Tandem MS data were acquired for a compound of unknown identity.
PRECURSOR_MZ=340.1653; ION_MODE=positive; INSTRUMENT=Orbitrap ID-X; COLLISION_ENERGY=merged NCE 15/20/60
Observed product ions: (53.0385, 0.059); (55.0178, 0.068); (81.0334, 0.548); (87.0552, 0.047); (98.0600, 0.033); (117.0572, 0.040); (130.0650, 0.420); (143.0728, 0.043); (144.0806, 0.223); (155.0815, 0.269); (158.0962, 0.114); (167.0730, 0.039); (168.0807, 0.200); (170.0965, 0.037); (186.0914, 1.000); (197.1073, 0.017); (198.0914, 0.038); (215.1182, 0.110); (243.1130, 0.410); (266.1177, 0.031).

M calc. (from [M+H]+): 340.1653 - 1.0073 = 339.1580 Da
Entry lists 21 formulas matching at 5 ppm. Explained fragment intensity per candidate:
C9H19F2N9O3 +0.4 ppm, 88%
C19H21N3O3 -0.8 ppm, 100%
C13H22N7O2P +2.3 ppm, 100%
C12H18FN9O2 +3.8 ppm, 100%
Tied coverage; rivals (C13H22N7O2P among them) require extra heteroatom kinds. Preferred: C19H21N3O3, -0.8 ppm, RDBE 11.
Top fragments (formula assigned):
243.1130 C14H15N2O2+, loss of C5H7NO
215.1182 C13H15N2O+, loss of C6H7NO2
186.0914 C12H12NO+, loss of C7H10N2O2
168.0807 C12H10N+, loss of C7H12N2O3
158.0962 C11H12N+, loss of C8H10N2O3
155.0815 C7H11N2O2+, loss of C12H11NO
144.0806 C10H10N+, loss of C9H12N2O3
130.0650 C9H8N+, loss of C10H14N2O3; indolylmethyl (quinolinium)
81.0334 C5H5O+, loss of C14H17N3O2
Observed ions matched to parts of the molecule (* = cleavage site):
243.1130 *C(=O)CNC(=O)CCCc1c[nH]c2ccccc12
215.1182 *CNC(=O)CCCc1c[nH]c2ccccc12
186.0914 *C(=O)CCCc1c[nH]c2ccccc12
158.0962 *CCCc1c[nH]c2ccccc12
In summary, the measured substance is O=C(CCCc1c[nH]c2ccccc12)NCC(=O)NCc1ccco1, of composition C19H21N3O3.
